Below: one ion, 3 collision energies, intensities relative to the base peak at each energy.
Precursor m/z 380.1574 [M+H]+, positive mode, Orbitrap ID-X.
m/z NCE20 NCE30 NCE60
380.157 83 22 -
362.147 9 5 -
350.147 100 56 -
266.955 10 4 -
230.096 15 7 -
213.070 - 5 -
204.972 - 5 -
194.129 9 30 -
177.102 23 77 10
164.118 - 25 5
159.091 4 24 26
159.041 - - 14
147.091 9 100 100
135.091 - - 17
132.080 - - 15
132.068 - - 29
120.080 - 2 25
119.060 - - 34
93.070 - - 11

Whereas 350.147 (C18H19F3N3O+) is the most intense fragment under gentle conditions, 147.091 (C9H11N2+) prevails under harsh ones.
Product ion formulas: 350.147 C18H19F3N3O+; 194.129 C10H16N3O+; 177.102 C10H13N2O+; 164.118 C9H14N3+; 159.091 C10H11N2+; 159.041 C8H6F3+; 147.091 C9H11N2+; 135.091 C8H11N2+
What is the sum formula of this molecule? C19H20F3N3O2
Structural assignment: O=C(Cc1ccc(C(F)(F)F)cc1)N1CCc2[nH]cnc2C12CCOCC2
